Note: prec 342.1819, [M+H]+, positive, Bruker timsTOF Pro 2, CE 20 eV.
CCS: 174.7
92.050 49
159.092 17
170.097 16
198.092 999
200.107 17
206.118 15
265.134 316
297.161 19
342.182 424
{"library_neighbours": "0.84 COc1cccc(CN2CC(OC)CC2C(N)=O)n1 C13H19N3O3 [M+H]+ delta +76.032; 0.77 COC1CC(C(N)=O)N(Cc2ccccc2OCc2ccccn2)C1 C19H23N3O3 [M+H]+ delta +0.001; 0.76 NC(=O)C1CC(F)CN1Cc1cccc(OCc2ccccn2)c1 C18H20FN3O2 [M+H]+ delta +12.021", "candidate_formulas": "C11H25ClFN7O2 (+1.2 ppm), C19H23N3O3 (+2.0 ppm), C9H21F2N9O3 (+3.2 ppm), C13H28ClN3O5 (+8.4 ppm); 42 CHNOPSFCl formulas within 10 ppm", "formula": "C19H23N3O3", "precursor_ion": "C19H24N3O3+", "fragments": "265.134 C17H17N2O+, 198.092 C13H12NO+, 92.050 C6H6N+", "smiles": "COC1CC(C(N)=O)N(Cc2ccccc2OCc2cccnc2)C1"}
